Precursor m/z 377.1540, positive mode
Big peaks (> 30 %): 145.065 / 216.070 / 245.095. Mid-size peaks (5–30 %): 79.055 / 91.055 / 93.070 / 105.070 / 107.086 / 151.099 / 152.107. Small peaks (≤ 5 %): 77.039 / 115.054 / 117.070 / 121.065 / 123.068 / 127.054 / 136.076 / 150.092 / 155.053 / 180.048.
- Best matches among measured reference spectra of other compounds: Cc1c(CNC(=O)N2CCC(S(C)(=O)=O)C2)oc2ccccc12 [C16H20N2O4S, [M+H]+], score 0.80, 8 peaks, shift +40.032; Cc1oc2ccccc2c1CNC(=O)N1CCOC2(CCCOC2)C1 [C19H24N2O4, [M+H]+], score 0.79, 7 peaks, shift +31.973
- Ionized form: [M+H]+
- State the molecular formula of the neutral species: C19H24N2O4S
- Which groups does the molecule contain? sulfone; urea; benzene ring; piperidine; furan
- Structure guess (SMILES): C1CN(C(=O)NCc2oc3ccccc3c2C)CC2(C1)CCS(=O)(=O)C2
- Instrument: Bruker timsTOF Pro 2
- Energy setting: 20/40/60 eV combined
- CCS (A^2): 263.8
